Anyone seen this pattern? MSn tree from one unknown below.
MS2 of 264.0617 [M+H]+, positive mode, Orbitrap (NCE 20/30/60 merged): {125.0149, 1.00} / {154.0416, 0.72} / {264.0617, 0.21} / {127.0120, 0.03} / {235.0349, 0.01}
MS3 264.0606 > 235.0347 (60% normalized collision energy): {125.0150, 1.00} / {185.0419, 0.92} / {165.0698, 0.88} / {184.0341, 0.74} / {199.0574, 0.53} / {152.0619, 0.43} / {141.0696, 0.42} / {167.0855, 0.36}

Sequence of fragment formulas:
C14H15ClNS+ -(CH3N)-> C13H12ClS+
Question: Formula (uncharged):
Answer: C14H14ClNS
Question: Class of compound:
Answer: Organoheterocyclic compounds > Thienopyridines
Question: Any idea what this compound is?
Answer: ticlopidine
Question: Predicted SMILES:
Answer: Clc1ccccc1CN1CCc2sccc2C1
